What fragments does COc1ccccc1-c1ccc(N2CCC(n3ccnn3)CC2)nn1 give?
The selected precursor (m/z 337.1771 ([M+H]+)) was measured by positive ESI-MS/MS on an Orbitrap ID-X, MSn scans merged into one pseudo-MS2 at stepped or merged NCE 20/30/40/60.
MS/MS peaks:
118.0412	10
131.0491	12
158.0599	9
185.0709	9
198.0661	21
199.0739	20
214.0975	100
224.0818	9
240.1132	17
252.1131	9
268.1444	77
337.1771	85
